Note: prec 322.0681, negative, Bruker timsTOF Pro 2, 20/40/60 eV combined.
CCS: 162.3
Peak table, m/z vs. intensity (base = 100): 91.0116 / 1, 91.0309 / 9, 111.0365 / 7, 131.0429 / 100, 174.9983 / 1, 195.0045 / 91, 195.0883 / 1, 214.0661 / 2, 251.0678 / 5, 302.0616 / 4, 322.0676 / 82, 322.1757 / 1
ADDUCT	[M-H]-
FRAGMENTS	302.0616 C11H13FN3O4S-; 251.0678 C9H13F2N2O2S-; 195.0045 C5H5F2N2O2S-; 131.0429 C5H5F2N2-; 111.0365 C5H4FN2-
FORMULA	C11H15F2N3O4S
GROUPS	carboxylic acid, sulfonamide, piperidine, pyrazole
SMILES	O=C(O)C1CCCCN1S(=O)(=O)c1cnn(CC(F)F)c1
NAME	1-{[1-(2,2-difluoroethyl)-1H-pyrazol-4-yl]sulfonyl}piperidine-2-carboxylic acid
